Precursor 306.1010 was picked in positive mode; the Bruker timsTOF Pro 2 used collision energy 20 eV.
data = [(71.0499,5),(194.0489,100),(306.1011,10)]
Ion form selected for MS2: [M+H]+
Enter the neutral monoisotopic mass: 305.0931
Candidate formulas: C15H16ClN3O2 (+2.0 ppm), C21H11N3 (-5.2 ppm), C8H18F3N5S2 (-6.1 ppm), C7H21Cl2N7S (-6.2 ppm), C9H21Cl2N3O4 (+9.2 ppm); 50 CHNOPSFCl formulas within 10 ppm
Anyone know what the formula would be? C15H16ClN3O2
Tentative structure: O=C(CC1CCCO1)Nc1ccc(Cl)cc1-n1cccn1
